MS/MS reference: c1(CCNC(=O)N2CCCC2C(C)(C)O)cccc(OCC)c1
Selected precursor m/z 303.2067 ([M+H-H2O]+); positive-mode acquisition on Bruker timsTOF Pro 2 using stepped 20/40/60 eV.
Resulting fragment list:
m/z=77.0395 h=3 ion=C6H5+; m/z=82.0659 h=3 ion=C5H8N+; m/z=84.0813 h=15 ion=C5H10N+; m/z=93.0699 h=2 ion=C7H9+; m/z=95.0858 h=5 ion=C7H11+; m/z=96.0810 h=14 ion=C6H10N+; m/z=97.0888 h=13 ion=C6H11N+; m/z=110.0975 h=4 ion=C7H12N+; m/z=112.1127 h=100 ion=C7H14N+; m/z=121.0650 h=4 ion=C8H9O+; m/z=138.0922 h=14 ion=C8H12NO+; m/z=303.2076 h=44 ion=C18H27N2O2+
Ion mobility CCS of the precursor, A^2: 169.5
